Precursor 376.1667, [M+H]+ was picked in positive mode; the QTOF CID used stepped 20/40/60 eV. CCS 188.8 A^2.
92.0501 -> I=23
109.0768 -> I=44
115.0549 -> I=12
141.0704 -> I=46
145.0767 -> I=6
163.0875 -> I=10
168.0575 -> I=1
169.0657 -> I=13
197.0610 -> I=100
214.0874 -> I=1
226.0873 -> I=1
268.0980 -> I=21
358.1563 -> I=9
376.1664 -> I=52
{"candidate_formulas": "C15H27ClN5O2P (+0.9 ppm), C22H21N3O3 (+3.0 ppm), C12H27F2N5O2S2 (+5.3 ppm), C17H30ClN3S2 (+6.5 ppm), C16H32Cl2FNOS (+7.6 ppm); 83 CHNOPSFCl formulas within 10 ppm", "formula": "C22H21N3O3", "precursor_ion": "C22H22N3O3+", "groups": "amide; benzene ring; pyridine", "smiles": "O=C(CCNC(=O)c1cccc(Oc2ccccc2)c1)NCc1ccccn1"}
